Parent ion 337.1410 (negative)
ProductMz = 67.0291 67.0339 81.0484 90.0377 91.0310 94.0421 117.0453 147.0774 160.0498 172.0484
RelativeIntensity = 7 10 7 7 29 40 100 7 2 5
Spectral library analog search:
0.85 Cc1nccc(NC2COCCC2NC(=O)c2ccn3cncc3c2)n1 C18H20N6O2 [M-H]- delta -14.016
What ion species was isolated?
[M-H]-
Formula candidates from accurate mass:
C12H19ClN10 (0.0 ppm), C17H18N6O2 (-2.5 ppm), C10H23F4N4O2P (-3.5 ppm), C9H22F4N6OS (-8.6 ppm); 52 CHNOPSFCl formulas within 10 ppm
Write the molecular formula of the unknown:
C17H18N6O2
Q: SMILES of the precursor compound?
N(C(=O)c1ccn2cncc2c1)C1CCOCC1Nc1ccncn1
Instrument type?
Bruker timsTOF Pro 2
Collision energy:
60 eV
Collision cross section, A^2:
184.3
